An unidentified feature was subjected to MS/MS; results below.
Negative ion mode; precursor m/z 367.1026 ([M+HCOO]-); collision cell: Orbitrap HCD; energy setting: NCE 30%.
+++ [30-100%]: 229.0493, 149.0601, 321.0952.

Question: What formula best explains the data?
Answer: C16H18O7
Question: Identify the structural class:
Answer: Organoheterocyclic compounds > Naphthopyrans > Naphthopyranones
Question: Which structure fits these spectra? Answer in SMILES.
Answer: CC1OC(CCO)CC2(O)C(=O)c3cccc(O)c3C(=O)C12O
